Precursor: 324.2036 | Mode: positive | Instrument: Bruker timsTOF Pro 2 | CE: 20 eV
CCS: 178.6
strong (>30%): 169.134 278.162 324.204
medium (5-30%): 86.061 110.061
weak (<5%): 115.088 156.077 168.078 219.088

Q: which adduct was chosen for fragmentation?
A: [M+H]+
Q: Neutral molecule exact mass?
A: 323.1957
Q: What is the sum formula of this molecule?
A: C15H25N5O3
Q: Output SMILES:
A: CCOC(=O)c1ncn(C2CCN(C(=O)N(C)CC)CC2)c1N
